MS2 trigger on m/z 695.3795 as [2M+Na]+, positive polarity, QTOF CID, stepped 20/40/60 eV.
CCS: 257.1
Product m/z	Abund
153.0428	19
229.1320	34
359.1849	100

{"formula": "C20H24N4O", "smiles": "Cc1ccc(NCc2cccc3cn[nH]c23)cc1NC(=O)C(C)(C)C"}
